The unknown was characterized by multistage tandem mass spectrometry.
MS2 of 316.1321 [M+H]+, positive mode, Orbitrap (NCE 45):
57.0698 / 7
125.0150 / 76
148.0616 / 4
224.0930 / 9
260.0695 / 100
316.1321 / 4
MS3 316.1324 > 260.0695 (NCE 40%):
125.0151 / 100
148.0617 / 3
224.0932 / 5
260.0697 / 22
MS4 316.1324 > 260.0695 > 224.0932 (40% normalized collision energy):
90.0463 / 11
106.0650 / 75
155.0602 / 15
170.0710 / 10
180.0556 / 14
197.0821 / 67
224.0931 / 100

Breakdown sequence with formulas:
C16H19ClN5+ -(C4H8)-> C12H11ClN5+ -(ClH)-> C12H10N5+
{"formula": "C16H18ClN5", "smiles": "c1cc(Cn2ncc3c(NC(C)CC)ncnc32)ccc1Cl"}
